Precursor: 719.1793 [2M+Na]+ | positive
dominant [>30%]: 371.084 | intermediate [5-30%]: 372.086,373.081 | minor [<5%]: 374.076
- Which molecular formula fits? C17H17FN2O3S
- Unsaturation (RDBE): 10
- Which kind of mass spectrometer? Bruker timsTOF Pro 2
- Energy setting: 20/40/60 eV combined
- Collision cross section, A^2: 263.3
